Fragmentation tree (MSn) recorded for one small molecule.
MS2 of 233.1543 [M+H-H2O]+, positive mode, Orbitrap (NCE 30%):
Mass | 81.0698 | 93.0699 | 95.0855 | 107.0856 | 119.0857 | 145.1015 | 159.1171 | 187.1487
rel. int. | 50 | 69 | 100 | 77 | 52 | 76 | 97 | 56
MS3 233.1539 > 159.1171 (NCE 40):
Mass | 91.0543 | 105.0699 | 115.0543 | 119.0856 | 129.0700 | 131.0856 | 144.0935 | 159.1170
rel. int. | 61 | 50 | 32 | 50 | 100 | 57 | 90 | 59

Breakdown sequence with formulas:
C15H21O2+ -(C3H6O2)-> C12H15+
What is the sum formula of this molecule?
C15H22O3
Structure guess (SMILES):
C=CC(C)(O)CCC=C(C)C1CC=C(C)C(=O)O1
